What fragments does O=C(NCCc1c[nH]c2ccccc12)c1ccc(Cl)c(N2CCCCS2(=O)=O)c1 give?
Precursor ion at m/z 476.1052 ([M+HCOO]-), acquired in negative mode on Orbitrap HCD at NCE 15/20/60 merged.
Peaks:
Tall (over 30%) at m/z 63.962; 430.098.
Medium (5 to 30%) at m/z 64.970.
Short (up to 5%) at m/z 41.998; 44.998; 169.016.
